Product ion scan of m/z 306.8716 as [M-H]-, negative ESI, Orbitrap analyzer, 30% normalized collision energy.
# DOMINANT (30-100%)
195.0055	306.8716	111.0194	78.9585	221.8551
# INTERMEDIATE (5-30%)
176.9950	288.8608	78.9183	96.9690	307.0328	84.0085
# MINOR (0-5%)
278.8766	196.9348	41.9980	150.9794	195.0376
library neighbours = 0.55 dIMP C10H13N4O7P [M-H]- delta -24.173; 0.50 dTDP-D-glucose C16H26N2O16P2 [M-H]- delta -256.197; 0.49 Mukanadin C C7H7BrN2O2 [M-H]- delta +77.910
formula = C7H6Br2N2O2
precursor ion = C7H5Br2N2O2-
